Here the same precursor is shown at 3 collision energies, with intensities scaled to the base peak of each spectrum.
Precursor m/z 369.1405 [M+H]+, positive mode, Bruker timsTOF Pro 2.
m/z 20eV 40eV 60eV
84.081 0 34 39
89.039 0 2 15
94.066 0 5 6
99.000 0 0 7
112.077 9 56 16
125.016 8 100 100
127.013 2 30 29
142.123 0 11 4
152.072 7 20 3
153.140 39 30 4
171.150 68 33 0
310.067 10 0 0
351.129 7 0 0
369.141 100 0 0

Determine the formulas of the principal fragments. 310.067 C15H17ClNO2S+, 171.150 C9H19N2O+, 153.140 C9H17N2+, 152.072 C8H10NO2+, 142.123 C8H16NO+, 112.077 C6H10NO+, 89.039 C7H5+, 84.081 C5H10N+. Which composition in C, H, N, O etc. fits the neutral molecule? C18H25ClN2O2S. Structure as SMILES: CCCNC(=O)C1CCCN(C(=O)CSCc2cccc(Cl)c2)C1.
